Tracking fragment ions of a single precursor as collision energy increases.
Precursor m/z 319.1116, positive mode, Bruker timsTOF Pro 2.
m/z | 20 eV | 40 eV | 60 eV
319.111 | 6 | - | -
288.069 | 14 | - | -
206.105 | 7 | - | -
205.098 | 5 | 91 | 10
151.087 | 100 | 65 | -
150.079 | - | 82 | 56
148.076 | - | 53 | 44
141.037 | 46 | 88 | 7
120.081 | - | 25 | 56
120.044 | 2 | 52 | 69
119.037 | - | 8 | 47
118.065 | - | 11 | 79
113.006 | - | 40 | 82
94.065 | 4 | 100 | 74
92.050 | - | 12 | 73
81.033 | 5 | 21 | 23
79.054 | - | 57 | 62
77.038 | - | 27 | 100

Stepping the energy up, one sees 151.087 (C8H11N2O+) lose its lead to 77.038 (C6H5+).
adduct	[M+H]+
fragments	288.069 C15H14NO3S+, 205.098 C11H13N2O2+, 151.087 C8H11N2O+, 150.079 C8H10N2O+, 148.076 C9H10NO+, 141.037 C7H9OS+, 120.081 C8H10N+, 120.044 C7H6NO+
formula	C16H18N2O3S
smiles	CNC(=O)c1cccc(NC(=O)C(C)Sc2ccoc2C)c1
name	N-methyl-3-{2-[(2-methylfuran-3-yl)sulfanyl]propanamido}benzamide
